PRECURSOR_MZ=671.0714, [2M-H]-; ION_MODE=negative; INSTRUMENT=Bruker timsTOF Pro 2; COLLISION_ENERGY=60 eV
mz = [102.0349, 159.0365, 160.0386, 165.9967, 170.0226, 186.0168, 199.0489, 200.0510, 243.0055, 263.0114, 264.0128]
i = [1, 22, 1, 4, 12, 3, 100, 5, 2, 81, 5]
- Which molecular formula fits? C12H11F3N2O4S
- Formula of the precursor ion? C24H21F6N4O8S2-
- Annotate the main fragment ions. 165.9967 C7H4NO2S-
- Tentative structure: CN(CCC(=O)O)S(=O)(=O)c1ccc(C(F)(F)F)c(C#N)c1
